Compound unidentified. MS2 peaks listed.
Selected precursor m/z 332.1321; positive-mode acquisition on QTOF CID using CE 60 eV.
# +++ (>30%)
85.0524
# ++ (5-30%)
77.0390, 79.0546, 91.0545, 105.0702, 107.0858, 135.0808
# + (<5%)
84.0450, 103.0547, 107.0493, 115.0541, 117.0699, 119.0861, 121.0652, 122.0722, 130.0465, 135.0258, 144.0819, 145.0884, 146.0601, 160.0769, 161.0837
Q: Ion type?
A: [M+H]+
Q: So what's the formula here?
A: C18H21NO3S
Q: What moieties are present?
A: amide, benzene ring
Q: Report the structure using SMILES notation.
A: O=S(CCNC(=O)COc1cc(C)ccc1C)c1ccccc1
Q: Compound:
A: N-[2-(benzenesulfinyl)ethyl]-2-(2,5-dimethylphenoxy)acetamide
